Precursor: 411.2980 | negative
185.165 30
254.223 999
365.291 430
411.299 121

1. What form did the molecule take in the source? [M+HCOO]-
2. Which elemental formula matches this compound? C20H38N4O2
3. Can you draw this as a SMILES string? CCCN(CC)CC(C)NC(=O)C1CCCN(C(=O)NC2CCCC2)C1
4. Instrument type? Bruker timsTOF Pro 2
5. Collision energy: stepped 20/40/60 eV
6. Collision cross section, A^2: 205.7
